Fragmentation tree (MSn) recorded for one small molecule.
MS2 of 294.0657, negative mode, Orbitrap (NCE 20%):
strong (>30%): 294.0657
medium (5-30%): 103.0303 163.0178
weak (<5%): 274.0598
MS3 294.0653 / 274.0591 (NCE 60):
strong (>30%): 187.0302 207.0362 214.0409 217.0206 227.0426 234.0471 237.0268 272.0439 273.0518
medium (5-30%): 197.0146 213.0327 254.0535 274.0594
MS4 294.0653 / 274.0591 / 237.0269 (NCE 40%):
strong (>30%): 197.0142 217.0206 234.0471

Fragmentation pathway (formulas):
C14H8F4N3-, minus FH gives C14H7F3N3-, minus FH4N gives C14H3F2N2-
adduct	[M-H]-
formula	C14H9F4N3
smiles	N(Cc1cc(F)cc(C(F)(F)F)c1)c1ccc(C#N)nc1
